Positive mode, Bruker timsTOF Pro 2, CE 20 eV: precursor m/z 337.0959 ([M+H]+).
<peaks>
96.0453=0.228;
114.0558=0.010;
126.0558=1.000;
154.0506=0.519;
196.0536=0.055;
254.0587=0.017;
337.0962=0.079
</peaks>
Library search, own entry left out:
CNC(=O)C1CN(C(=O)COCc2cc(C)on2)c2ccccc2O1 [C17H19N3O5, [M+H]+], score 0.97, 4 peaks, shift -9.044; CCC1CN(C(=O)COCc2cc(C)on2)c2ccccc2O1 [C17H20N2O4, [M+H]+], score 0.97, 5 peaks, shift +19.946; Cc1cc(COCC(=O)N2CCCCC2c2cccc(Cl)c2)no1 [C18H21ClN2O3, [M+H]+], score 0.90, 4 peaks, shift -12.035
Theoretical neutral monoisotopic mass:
336.0877
Formula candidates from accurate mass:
C9H16F4N4O3S (+2.1 ppm), C16H17ClN2O4 (+2.8 ppm), C14H21FO4S2 (+6.2 ppm), C11H15ClF2N6O2 (-8.0 ppm); 97 CHNOPSFCl formulas within 10 ppm
Formula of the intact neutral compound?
C16H17ClN2O4
Substructures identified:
amide, benzene ring, aryl chloride
Putative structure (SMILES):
Cc1cc(COCC(=O)N2CC(C)Oc3ccc(Cl)cc32)no1
